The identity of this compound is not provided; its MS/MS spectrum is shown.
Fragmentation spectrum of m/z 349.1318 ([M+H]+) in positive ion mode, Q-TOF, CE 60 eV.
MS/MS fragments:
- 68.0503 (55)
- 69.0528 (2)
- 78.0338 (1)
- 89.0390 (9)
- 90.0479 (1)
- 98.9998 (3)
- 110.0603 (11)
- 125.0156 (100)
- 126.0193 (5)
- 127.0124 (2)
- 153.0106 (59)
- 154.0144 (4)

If [M+H]+ is correct, the neutral compound is 349.1318 - 1.0073 = 348.1245 Da.
Of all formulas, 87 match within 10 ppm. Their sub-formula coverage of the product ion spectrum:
C13H18F2N4O5 0.0 ppm, 99%
C18H21ClN2O3 +1.3 ppm, 99%
C17H21N2O4P +1.8 ppm, 99%
C16H20N4O3S -3.1 ppm, 99%
C16H17FN4O4 +3.3 ppm, 99%
Explained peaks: C18H21ClN2O3 ties C13H18F2N4O5. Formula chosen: C18H21ClN2O3 (+1.3 ppm, RDBE 9).
Fragments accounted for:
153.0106 C8H6ClO+, loss of C10H16N2O2
125.0156 C7H6Cl+, loss of C11H16N2O3; chlorobenzyl
110.0603 C6H8NO+, loss of C12H14ClNO2
89.0390 C7H5+, loss of C11H17ClN2O3
68.0503 C4H6N+, loss of C14H16ClNO3
Fragment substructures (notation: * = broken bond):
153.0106 *C(=O)c1cccc(Cl)c1C
125.0156 *c1cccc(Cl)c1C
110.0603 *Cc1c(C)noc1C
89.0390 *c1cccc(*)c1C
Our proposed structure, c1(C)onc(C)c1COC1CCN(C(=O)c2cccc(Cl)c2C)C1, matches the formula C18H21ClN2O3.
